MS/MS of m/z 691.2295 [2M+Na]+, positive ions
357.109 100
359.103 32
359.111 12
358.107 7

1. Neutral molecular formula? C16H19ClN4O2
2. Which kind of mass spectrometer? Bruker timsTOF Pro 2
3. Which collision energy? 40 eV
4. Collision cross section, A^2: 250.7
